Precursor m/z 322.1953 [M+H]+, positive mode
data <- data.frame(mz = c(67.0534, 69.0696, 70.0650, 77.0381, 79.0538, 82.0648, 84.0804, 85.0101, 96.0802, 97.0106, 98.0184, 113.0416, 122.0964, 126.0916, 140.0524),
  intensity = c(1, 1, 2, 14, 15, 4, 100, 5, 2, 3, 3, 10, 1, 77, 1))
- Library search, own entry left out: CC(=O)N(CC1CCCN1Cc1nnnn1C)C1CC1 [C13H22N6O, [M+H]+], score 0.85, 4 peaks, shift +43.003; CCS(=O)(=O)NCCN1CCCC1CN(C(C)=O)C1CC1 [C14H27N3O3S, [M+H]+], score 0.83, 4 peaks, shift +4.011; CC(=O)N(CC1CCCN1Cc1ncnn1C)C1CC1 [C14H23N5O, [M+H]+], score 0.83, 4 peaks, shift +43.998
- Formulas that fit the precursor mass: C17H27N3OS (+1.7 ppm), C12H22F3N7 (-2.7 ppm), C9H23F4N7O (-6.2 ppm), C19H28ClNO (+6.5 ppm), C19H25F2NO (-7.5 ppm); 18 CHNOPSFCl formulas within 10 ppm
- Elemental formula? C17H27N3OS
- What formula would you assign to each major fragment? 126.0916 C7H12NO+, 84.0804 C5H10N+, 82.0648 C5H8N+, 79.0538 C6H7+, 77.0381 C6H5+
- Identify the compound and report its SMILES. CC(=O)N(CC1CCCN1Cc1ncc(C(C)C)s1)C1CC1
- Which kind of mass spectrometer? Bruker timsTOF Pro 2
- CE: 60 eV
- CCS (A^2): 176.3
